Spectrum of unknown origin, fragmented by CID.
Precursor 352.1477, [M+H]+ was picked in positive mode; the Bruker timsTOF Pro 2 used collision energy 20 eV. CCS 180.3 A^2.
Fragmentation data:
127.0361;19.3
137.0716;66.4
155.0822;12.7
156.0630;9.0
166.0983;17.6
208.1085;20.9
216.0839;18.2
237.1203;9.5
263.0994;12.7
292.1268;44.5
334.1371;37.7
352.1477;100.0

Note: [M+H]+ assumed; M = 352.1477 - 1.0073 = 351.1404 Da.
Note: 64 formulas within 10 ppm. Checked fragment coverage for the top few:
C12H17N9O4 +0.2 ppm, 100%
C17H19F2N3O3 +2.8 ppm, 100%
C10H22N7O5P -4.5 ppm, 100%
On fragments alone C17H19F2N3O3 and C12H17N9O4 are a draw. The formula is C17H19F2N3O3 (+2.8 ppm, RDBE 9).
Fragment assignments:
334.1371 C17H18F2N3O2+, loss of water (H2O)
292.1268 C15H16F2N3O+, loss of acetic acid (C2H4O2)
263.0994 C14H13F2N2O+, loss of C3H7NO2
216.0839 C10H12F2NO2+, loss of C7H8N2O
208.1085 C10H14N3O2+, loss of C7H6F2O
156.0630 C8H8F2N+, loss of C9H12N2O3
127.0361 C7H5F2+, loss of C10H15N3O3
Taken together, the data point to 3-{N-[(2,3-difluorophenyl)methyl]-1-[5-(propan-2-yl)-1H-pyrazol-3-yl]formamido}propanoic acid (C17H19F2N3O3; CC(C)c1cc(C(=O)N(CCC(=O)O)Cc2cccc(F)c2F)n[nH]1).
